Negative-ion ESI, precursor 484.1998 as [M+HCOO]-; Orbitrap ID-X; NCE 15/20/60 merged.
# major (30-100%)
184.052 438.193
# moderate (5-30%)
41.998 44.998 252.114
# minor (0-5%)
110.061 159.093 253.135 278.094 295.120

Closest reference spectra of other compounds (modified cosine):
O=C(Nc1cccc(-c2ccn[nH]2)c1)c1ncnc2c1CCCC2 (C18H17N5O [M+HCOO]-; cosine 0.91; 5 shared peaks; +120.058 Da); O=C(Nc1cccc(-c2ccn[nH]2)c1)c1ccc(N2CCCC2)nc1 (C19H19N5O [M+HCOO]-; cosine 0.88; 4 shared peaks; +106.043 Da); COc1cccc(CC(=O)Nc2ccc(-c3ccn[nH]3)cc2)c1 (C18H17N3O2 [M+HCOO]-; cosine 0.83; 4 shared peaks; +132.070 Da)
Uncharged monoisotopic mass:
439.2008
Assigned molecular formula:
C26H25N5O2
Exercise: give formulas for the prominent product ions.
438.193 C26H24N5O2-; 295.120 C16H15N4O2-; 252.114 C15H14N3O-; 184.052 C10H6N3O-; 41.998 CNO-
Assigned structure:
O=C(NCCc1c[nH]c2ccccc12)C1CCN(c2ncnc3c2oc2ccccc23)CC1
